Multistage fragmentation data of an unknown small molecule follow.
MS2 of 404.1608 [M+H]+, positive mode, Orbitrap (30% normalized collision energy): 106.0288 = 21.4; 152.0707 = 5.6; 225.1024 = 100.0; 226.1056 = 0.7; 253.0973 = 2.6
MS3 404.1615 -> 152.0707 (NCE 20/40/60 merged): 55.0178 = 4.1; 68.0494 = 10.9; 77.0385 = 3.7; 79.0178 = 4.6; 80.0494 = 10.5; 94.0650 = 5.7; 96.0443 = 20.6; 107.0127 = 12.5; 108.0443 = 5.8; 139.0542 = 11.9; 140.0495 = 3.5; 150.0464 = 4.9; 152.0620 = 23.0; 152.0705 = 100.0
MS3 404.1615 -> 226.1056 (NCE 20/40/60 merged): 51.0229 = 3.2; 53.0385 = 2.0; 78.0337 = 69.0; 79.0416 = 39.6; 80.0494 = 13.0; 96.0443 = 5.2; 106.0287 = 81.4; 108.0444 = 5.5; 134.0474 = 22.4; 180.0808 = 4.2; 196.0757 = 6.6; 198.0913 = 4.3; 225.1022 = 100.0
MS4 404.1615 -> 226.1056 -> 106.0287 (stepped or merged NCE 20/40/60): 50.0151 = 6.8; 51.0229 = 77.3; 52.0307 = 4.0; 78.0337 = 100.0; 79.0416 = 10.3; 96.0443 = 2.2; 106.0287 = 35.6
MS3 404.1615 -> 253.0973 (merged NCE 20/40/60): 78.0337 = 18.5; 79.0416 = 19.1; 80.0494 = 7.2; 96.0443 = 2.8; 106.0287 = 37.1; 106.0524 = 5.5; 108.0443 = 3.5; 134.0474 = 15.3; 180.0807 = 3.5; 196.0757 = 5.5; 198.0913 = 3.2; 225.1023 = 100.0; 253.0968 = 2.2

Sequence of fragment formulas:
C23H22N3O4+ -(C15H12N2O2)-> C8H10NO2+
C23H22N3O4+ -(C8H9NO2)-> C15H13N2O2+
What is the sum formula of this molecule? C23H21N3O4
Which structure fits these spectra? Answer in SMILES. O=C(NC(Cc1ccccc1)C(=O)Nc1ccc2c(c1)OCCO2)c1cccnc1
